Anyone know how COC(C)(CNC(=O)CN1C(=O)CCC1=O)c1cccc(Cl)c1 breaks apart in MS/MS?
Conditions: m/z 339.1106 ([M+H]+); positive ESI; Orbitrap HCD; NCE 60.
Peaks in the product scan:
[41.0383 3.8]|[55.0176 4.0]|[56.0491 9.2]|[84.0439 100.0]|[100.0389 2.6]|[112.0389 67.2]|[115.0539 6.8]|[116.0617 9.2]|[130.0495 11.1]|[151.0306 7.0]|[168.0574 22.7]
